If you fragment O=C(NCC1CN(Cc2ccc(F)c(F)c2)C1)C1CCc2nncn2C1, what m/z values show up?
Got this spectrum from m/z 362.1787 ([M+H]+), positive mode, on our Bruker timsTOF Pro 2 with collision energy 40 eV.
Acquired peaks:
strong (>30%): 127.036 [C7H5F2+]
medium (5-30%): 182.078 [C10H10F2N+] 179.093 [C8H11N4O+] 156.062 [C8H8F2N+] 150.067 [C7H8N3O+]
weak (<5%): 362.179 [C18H22F2N5O+] 207.124 [C10H15N4O+] 138.067 [C6H8N3O+] 122.072 [C6H8N3+]
Collision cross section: 179.0
